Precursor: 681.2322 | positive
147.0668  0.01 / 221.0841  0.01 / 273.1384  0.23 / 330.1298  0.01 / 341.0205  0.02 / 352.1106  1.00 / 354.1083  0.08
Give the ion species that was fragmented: [2M+Na]+. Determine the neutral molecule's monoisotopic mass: 329.1209. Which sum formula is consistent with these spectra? C14H20FN3O3S. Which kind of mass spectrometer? Bruker timsTOF Pro 2. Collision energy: stepped 20/40/60 eV. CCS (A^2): 241.2.
